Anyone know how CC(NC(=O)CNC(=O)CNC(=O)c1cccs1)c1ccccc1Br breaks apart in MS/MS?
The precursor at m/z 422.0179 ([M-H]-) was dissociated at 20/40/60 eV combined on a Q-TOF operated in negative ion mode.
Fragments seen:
**large (over 30%)** 78.919 [Br-], 338.015 [C13H13BrN3O3-], 422.018 [C17H17BrN3O3S-]
**medium (5 to 30%)** 113.037 [C4H5N2O2-]
**small (up to 5%)** 165.999, 255.015 [C10H12BrN2O-]
CCS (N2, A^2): 186.8
